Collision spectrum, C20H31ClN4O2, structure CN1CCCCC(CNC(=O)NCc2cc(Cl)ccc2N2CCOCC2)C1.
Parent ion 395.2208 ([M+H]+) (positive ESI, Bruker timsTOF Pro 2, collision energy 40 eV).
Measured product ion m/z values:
124.112[3] 126.128[5] 169.134[100] 210.068[15] 253.074[3]
